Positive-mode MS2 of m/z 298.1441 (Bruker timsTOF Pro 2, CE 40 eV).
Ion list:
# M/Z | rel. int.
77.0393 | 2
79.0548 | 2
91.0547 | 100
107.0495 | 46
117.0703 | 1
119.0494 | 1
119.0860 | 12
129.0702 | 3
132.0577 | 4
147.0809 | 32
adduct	[M+H]+
formula	C18H19NO3
smiles	CC(NC(=O)Cc1ccc(O)cc1)C1COc2ccccc21
